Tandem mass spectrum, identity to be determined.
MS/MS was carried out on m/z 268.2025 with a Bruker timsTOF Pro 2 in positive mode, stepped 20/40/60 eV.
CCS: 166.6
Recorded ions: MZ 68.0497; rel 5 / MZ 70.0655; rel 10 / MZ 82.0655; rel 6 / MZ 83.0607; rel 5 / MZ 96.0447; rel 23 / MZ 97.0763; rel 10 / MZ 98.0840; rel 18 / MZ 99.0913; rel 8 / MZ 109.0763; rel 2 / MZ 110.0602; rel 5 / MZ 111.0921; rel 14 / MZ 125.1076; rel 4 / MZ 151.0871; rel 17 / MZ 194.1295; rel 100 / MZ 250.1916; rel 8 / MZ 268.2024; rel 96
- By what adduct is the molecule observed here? [M+H]+
- Identify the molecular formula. C14H25N3O2
- Compound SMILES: Cc1cc(CN2CCN(CCC(C)(C)O)CC2)on1
